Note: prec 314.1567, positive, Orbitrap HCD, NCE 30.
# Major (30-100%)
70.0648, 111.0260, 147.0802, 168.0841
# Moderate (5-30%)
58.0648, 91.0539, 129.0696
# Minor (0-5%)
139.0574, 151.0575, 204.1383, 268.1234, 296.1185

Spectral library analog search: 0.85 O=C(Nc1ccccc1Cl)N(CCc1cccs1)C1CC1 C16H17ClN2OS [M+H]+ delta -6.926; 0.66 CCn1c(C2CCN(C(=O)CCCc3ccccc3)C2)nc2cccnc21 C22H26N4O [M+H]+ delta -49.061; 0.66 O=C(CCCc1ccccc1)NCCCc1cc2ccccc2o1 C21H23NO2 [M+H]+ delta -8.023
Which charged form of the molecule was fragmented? [M+H]+
Molecular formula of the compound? C19H23NOS
For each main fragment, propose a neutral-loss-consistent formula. 168.0841 C9H14NS+, 151.0575 C9H11S+, 147.0802 C10H11O+, 129.0696 C10H9+, 111.0260 C6H7S+, 91.0539 C7H7+, 70.0648 C4H8N+, 58.0648 C3H8N+
Which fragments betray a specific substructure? 91.0539 = benzyl/tropylium
List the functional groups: amide; benzene ring; thiophene
Which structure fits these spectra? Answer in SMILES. O=C(CCCc1ccccc1)N(CCc1cccs1)C1CC1
